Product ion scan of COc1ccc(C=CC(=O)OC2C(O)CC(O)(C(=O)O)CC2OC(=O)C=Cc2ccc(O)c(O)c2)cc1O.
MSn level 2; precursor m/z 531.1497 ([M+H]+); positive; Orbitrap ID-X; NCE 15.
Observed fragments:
above 30% of base peak at m/z 177.0546 [C10H9O3+].
5-30% at m/z 163.0389 [C9H7O3+], 513.1393 [C26H25O11+].
